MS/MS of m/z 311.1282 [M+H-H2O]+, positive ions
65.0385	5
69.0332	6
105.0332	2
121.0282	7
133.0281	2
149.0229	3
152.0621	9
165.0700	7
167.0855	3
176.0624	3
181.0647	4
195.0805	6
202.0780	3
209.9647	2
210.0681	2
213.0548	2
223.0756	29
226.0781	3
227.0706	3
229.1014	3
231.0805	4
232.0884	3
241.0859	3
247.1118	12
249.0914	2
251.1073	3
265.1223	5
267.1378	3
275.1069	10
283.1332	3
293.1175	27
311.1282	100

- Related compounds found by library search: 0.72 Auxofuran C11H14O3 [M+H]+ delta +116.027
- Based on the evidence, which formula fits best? C19H20O5
- Major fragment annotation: 293.1175 C19H17O3+; 275.1069 C19H15O2+; 247.1118 C18H15O+; 223.0756 C15H11O2+; 152.0621 C12H8+
- Which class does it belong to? Benzenoids / Tetralins
- SMILES: CC1CC(=O)C2=C(CCC3(O)C2C(=O)c2cccc(O)c2C3O)C1
- What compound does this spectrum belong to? Panglimycin C
- Instrument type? Orbitrap ID-X, MSn scans merged into one pseudo-MS2
- Energy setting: stepped or merged NCE 20/30/40/45/60
